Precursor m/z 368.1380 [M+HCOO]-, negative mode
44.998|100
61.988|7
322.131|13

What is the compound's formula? C14H18FN5O3. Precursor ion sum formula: C15H19FN5O5-. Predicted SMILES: O=C(NC1CCOCC1)N1CCN(c2ncc(F)cn2)C(=O)C1. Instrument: Orbitrap ID-X. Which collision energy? 20% (normalized).
